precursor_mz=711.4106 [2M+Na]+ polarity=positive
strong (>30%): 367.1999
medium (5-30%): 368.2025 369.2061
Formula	C20H28N2O3
Instrument	Bruker timsTOF Pro 2
Collision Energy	stepped 20/40/60 eV
Ccs	262.8
